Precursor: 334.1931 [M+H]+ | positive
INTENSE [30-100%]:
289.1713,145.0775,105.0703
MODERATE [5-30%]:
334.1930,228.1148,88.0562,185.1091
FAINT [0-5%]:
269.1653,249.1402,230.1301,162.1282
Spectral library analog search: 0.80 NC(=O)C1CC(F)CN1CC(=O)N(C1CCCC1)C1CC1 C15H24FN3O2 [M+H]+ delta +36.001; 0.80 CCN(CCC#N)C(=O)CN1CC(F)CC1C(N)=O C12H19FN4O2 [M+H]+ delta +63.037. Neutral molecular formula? C18H24FN3O2. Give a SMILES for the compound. Cc1ccc(CN(C(=O)CN2CC(F)CC2C(N)=O)C2CC2)cc1. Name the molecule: (2S,4R)-1-({cyclopropyl[(4-methylphenyl)methyl]carbamoyl}methyl)-4-fluoropyrrolidine-2-carboxamide. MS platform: Bruker timsTOF Pro 2. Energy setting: 20 eV. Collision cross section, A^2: 181.9.
